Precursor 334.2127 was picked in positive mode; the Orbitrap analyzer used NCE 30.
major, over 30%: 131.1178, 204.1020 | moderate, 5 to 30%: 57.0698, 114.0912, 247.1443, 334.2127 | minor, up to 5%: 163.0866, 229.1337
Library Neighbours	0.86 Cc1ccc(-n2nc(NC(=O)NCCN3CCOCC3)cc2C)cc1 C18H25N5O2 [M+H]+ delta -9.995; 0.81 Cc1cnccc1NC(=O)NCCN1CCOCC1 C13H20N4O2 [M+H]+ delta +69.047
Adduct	[M+H]+
Candidate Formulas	C18H27N3O3 (+0.5 ppm), C16H29F2N3S (+1.2 ppm), C12H28N7O2P (+3.6 ppm), C16H32NO4P (-4.4 ppm), C13H27F4N3O2 (+4.5 ppm); 9 CHNOPSFCl formulas within 5 ppm
Formula	C18H27N3O3
Precursor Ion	C18H28N3O3+
Fragments	204.1020 C12H14NO2+; 131.1178 C6H15N2O+; 114.0912 C6H12NO+
Groups	amide, tertiary amine, benzene ring, morpholine
Smiles	CC(C)(C)C(=O)Nc1ccccc1C(=O)NCCN1CCOCC1
Name	2-[(2,2-dimethylpropanoyl)amino]-N-[2-(4-morpholinyl)ethyl]benzamide
